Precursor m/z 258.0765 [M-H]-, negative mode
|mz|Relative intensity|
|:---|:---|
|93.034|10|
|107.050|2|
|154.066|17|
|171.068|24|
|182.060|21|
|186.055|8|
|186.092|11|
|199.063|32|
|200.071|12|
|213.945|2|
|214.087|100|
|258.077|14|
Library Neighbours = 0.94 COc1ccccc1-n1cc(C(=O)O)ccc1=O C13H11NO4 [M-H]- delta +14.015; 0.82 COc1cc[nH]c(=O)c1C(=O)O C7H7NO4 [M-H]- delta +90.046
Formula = C14H13NO4
Precursor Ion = C14H12NO4-
Fragments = 214.087 C13H12NO2-, 199.063 C12H9NO2-, 182.060 C12H8NO-, 171.068 C11H9NO-, 154.066 C11H8N-
Smiles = O(C)c1ccc(C)cc1-n1cc(C(=O)O)ccc1=O
Name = 1-(2-methoxy-5-methylphenyl)-6-oxo-1,6-dihydropyridine-3-carboxylic acid
Instrument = Orbitrap ID-X
Collision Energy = NCE 20%
